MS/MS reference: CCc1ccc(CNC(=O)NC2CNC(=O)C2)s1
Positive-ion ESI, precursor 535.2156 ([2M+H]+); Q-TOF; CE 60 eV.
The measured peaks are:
  125.043 (100)
  127.051 (23)
  84.045 (9)
  139.051 (7)
  96.045 (4)
  91.055 (4)
  97.011 (3)
